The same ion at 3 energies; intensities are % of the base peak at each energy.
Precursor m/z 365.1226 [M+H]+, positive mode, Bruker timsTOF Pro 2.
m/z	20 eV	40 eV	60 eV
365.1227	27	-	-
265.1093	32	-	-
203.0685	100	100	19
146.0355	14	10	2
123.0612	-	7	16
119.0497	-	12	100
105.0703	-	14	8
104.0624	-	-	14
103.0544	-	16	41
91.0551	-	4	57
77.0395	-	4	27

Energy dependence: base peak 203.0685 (C10H10F3O+) at low CE -> 119.0497 (C8H7O+) at high CE.
Main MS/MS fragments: 203.0685 C10H10F3O+, 119.0497 C8H7O+, 105.0703 C8H9+, 103.0544 C8H7+, 77.0395 C3H6FO+
Best-fit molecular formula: C17H15F3N4O2
Suggested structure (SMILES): O=C(NCc1ccc(COCC(F)(F)F)cc1)c1ccc2[nH]nnc2c1
